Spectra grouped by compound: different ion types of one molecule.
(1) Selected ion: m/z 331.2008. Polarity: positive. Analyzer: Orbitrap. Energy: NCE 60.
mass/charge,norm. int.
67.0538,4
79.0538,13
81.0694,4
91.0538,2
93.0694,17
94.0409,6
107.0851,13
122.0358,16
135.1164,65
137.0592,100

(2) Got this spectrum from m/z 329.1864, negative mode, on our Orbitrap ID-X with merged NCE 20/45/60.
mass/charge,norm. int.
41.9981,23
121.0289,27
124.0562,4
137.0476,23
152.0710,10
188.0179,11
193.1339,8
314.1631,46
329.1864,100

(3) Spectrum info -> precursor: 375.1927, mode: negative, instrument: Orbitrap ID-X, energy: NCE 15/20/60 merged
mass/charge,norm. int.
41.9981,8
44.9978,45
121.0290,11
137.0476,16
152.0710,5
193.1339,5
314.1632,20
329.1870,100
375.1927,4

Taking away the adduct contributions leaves 330.1935 from 331.2008 as [M+H]+, 330.1937 from 329.1864 as [M-H]-, 330.1945 from 375.1927 as [M+HCOO]-.
{"formula": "C19H26N2O3", "fragments": "from the [M+HCOO]- precursor, 329.1870 C19H25N2O3-, 314.1632 C18H22N2O3-, 137.0476 C7H7NO2-, 121.0290 C7H5O2-, 41.9981 CNO-", "smiles": "C1C2CC3CC1CC(NC(=O)NCc1ccc(OC)c(O)c1)(C3)C2"}
